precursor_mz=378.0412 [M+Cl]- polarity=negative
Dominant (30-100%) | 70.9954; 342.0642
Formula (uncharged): C13H12F3N5OS
Hydrogen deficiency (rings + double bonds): 9
Give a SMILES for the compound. Cc1nnsc1C(=O)NC1CN(c2cc(C(F)(F)F)ccn2)C1
Instrument: Orbitrap ID-X
Which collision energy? merged NCE 15/20/60
